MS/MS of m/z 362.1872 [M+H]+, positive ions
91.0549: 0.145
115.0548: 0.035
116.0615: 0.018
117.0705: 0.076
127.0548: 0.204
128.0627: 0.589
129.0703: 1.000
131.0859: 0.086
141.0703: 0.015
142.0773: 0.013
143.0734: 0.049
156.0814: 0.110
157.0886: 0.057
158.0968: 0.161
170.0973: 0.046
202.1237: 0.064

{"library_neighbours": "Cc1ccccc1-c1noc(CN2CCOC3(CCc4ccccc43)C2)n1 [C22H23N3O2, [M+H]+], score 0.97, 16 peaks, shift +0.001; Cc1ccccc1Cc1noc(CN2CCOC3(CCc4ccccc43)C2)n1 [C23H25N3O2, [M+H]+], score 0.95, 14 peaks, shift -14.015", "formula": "C19H24FN3O3", "precursor_ion": "C19H25FN3O3+", "fragments": "158.0968 C11H12N+; 157.0886 C11H11N+; 143.0734 C10H9N+", "smiles": "CCN1CCOCC1C(=O)N1CCC(c2noc3cc(F)ccc23)CC1", "instrument": "Bruker timsTOF Pro 2", "collision_energy": "60 eV", "ccs": "184.9"}
